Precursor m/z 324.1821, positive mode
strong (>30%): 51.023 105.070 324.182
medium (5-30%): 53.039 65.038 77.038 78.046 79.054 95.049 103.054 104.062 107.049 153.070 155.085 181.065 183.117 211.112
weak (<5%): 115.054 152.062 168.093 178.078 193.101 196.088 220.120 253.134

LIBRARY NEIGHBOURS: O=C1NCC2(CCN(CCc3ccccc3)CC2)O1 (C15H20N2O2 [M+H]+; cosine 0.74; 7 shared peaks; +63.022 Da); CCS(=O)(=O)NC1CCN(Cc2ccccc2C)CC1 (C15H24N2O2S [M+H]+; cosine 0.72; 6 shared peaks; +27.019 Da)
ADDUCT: [M+H]+
FORMULA: C18H21N5O
FRAGMENTS: 211.112 C15H15O+; 183.117 C14H15+; 105.070 C8H9+; 104.062 C8H8+; 103.054 C8H7+; 95.049 C6H7O+; 79.054 C6H7+; 77.038 C6H5+
RDBE: 11
GROUPS: benzene ring
SMILES: CCn1nnnc1NCc1cccc(OCc2ccc(C)cc2)c1
INSTRUMENT: Orbitrap ID-X, MSn scans merged into one pseudo-MS2
COLLISION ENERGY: merged NCE 20/30/40/60
